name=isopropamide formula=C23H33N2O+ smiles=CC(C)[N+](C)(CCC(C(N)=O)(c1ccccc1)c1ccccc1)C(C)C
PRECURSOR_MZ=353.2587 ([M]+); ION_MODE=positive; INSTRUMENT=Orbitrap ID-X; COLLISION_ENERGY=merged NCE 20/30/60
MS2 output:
91.0540:18 104.0493:4 115.0541:4 116.1431:10 117.0697:20 132.0443:9 182.0966:45 210.0917:14 238.1229:100 353.2594:4
